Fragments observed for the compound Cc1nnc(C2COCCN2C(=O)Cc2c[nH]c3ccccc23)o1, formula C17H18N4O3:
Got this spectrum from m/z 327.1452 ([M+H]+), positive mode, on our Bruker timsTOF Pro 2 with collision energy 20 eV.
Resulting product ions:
85.0402|4, 86.0605|36, 130.0662|100, 158.0606|4, 170.0932|31, 243.1148|2, 327.1454|4
Collision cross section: 171.9
